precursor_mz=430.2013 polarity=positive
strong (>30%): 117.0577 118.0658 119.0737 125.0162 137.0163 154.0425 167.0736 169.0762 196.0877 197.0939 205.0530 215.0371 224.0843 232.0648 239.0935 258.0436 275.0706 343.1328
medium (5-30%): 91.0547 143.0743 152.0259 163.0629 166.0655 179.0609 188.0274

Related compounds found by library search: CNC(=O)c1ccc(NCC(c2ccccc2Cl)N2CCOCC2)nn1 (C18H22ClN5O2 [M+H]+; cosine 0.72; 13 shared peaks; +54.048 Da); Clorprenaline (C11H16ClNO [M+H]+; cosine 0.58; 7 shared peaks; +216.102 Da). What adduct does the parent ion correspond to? [M+H]+. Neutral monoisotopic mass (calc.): 429.1932. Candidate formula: C22H28ClN5O2. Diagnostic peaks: 125.0162 = chlorobenzyl. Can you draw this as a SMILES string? O=C(NC1CCCC1)c1ccc(NCC(c2ccccc2Cl)N2CCOCC2)nn1. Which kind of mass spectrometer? Bruker timsTOF Pro 2. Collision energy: 60 eV. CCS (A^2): 206.6.
